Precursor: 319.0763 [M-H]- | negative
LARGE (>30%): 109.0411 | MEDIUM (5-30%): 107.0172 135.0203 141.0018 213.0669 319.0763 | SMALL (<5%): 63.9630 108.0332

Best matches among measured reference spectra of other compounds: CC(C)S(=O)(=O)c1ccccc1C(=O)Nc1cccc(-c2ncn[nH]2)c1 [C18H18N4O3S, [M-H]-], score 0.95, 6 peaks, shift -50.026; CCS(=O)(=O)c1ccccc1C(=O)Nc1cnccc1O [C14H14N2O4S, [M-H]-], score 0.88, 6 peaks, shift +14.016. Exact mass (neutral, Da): 320.0831. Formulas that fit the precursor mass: C15H14ClFN4O (-1.4 ppm), C15H16N2O4S (+1.6 ppm), C14H18ClFO5 (+2.8 ppm); 78 CHNOPSFCl formulas within 10 ppm. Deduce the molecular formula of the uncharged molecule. C15H16N2O4S. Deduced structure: CC(C)S(=O)(=O)c1ccccc1C(=O)Nc1cccnc1O. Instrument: Bruker timsTOF Pro 2. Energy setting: 20/40/60 eV combined. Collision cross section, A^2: 170.7.
